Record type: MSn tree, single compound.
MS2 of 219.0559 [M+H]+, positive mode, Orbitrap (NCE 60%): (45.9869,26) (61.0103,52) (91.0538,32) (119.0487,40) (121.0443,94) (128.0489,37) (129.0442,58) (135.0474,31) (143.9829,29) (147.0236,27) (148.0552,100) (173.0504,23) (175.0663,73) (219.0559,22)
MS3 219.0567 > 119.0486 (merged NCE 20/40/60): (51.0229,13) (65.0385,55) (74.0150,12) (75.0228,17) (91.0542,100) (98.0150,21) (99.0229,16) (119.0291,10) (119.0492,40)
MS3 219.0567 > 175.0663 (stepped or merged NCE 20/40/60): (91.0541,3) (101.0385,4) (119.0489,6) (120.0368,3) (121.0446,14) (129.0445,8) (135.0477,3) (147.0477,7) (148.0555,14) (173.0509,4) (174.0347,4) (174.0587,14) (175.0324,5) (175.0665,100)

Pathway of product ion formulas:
C11H8FN2O2+ -(CO2)-> C10H8FN2+
Formula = C11H7FN2O2
Smiles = c1ncc(-c2ccc(C(=O)O)c(F)c2)cn1
